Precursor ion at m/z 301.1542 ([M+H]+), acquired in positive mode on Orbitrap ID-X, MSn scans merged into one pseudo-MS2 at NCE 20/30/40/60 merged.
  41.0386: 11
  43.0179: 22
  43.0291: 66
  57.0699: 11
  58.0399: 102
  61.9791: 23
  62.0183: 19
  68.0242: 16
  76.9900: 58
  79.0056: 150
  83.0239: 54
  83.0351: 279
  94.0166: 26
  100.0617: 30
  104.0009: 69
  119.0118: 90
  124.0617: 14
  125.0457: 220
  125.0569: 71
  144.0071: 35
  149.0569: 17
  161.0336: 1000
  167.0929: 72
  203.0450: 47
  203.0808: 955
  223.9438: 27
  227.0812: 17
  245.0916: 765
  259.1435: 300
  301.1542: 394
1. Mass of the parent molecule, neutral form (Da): 300.1465
2. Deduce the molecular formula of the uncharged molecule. C12H21ClN6O
3. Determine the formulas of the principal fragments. 259.1435 C10H20ClN6+; 245.0916 C8H14ClN6O+; 203.0808 C6H12ClN6+
4. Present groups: amide; aryl chloride
5. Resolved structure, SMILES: CCCCN(NC(C)=O)c1nc(Cl)nc(NC(C)C)n1
6. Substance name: Acetic acid N'-butyl-N'-(4-chloro-6-isopropylamino-[1,3,5]triazin-2-yl)-hydrazide
